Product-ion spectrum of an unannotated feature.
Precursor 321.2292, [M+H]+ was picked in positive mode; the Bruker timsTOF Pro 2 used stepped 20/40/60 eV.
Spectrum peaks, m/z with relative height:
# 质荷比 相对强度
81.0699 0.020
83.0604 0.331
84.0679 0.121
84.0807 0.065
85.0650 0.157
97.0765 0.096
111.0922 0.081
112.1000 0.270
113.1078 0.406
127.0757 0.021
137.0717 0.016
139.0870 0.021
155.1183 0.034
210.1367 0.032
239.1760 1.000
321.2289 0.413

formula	C17H28N4O2
groups	amide, tertiary amine, piperazine, imidazole
smiles	CCN1CCN(C(=O)CC2CCCCO2)CC1c1nccn1C
